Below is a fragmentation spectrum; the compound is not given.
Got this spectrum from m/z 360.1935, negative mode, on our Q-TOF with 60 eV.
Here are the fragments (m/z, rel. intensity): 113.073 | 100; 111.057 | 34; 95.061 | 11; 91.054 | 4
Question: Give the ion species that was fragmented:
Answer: [M+HCOO]-
Question: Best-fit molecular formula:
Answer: C18H25N3O2
Question: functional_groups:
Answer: amide, urea, benzene ring
Question: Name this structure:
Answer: 2-({[(1-benzylcyclobutyl)methyl]carbamoyl}amino)-N-cyclopropylacetamide
Question: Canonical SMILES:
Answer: O=C(CNC(=O)NCC1(Cc2ccccc2)CCC1)NC1CC1
